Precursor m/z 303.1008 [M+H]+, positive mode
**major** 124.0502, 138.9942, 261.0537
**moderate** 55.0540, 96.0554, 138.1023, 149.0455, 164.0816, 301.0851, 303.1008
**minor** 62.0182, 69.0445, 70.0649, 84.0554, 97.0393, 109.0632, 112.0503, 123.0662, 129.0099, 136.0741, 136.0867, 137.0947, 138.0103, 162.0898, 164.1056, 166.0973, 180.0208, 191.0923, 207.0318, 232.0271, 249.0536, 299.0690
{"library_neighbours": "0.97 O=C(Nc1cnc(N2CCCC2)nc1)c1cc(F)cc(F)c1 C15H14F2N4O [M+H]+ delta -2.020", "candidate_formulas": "C15H15ClN4O (+0.3 ppm), C11H16FN4O3P (-2.9 ppm), C14H19ClO5 (+4.7 ppm); 26 CHNOPSFCl formulas within 5 ppm", "formula": "C15H15ClN4O", "diagnostic_ions": "70.0649 = pyrrolinium (proline/pyrrolidine immonium)", "name": "3-CHLORO-N-[2-(PYRROLIDIN-1-YL)PYRIMIDIN-5-YL]BENZAMIDE", "smiles": "O=C(Nc1cnc(N2CCCC2)nc1)c1cccc(Cl)c1", "instrument": "Orbitrap ID-X", "collision_energy": "NCE 60%"}
